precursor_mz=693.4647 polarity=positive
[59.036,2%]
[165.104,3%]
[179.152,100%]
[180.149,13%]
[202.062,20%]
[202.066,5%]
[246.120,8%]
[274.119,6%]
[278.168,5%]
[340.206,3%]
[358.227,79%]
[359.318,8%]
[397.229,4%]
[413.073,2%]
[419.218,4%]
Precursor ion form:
[2M+Na]+
So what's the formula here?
C19H30FN3O
Which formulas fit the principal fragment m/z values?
202.066 C12H9FNO+; 180.149 C10H18N3+; 179.152 C9H20N2Na+
Inferred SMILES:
CC(Cc1ccc(F)cc1)NC(=O)N1CCCN(C(C)(C)C)CC1
Which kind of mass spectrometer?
Bruker timsTOF Pro 2
CE:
60 eV
CCS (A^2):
258.3
